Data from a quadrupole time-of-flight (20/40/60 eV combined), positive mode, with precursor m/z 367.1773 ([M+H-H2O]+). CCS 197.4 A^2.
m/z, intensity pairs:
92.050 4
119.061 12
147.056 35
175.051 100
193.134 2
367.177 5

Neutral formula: C20H24N4O4. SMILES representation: CCc1[nH]c(C(=O)Nc2cccc(N3CCCNC3=O)c2)c(C)c1C(=O)OC.
